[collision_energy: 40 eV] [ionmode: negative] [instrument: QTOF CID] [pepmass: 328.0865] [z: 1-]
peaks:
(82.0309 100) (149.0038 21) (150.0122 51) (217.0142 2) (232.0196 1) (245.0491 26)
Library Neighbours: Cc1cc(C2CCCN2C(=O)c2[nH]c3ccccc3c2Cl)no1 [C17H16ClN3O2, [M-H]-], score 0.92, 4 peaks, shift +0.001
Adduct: [M-H]-
Formula: C17H16ClN3O2
Fragments: 245.0491 C13H10ClN2O-; 150.0122 C8H5ClN-; 82.0309 C4H4NO-
Groups: amide; benzene ring; indole; pyrrolidine; aryl chloride
Smiles: Cc1cc(C2CCCN2C(=O)c2cc3cc(Cl)ccc3[nH]2)no1
